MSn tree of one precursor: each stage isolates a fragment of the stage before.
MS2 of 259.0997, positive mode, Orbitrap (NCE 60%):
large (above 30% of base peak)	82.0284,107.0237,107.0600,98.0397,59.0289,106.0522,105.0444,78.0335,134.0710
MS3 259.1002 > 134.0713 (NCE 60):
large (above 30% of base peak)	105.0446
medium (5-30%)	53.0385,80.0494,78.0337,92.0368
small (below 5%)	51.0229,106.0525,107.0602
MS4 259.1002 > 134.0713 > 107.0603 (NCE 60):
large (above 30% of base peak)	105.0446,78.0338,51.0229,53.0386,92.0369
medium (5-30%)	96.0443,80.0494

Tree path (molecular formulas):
C10H13F2N4O2+ -(C3H5F2NO2)-> C7H8N3+ -(CHN)-> C6H7N2+
What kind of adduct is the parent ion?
[M+H]+
Provide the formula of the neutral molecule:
C10H12F2N4O2
Identify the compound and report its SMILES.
Cn1c(NCC(C)(F)F)c(C#N)c(=O)n(C)c1=O
